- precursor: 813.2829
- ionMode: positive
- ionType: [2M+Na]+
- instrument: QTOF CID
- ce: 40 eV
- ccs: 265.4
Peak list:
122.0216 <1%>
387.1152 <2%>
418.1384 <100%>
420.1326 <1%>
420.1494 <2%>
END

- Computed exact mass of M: 395.1481
- Write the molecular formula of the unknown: C21H21N3O5
- Precursor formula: C42H42N6NaO10+
- Which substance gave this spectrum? N-[1-(1,3-dioxaindan-5-yl)ethyl]-3-[3-(4-methoxyphenyl)-1,2,4-oxadiazol-5-yl]propanamide
- Give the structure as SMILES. c12ccc(C(C)NC(=O)CCc3nc(-c4ccc(OC)cc4)no3)cc1OCO2
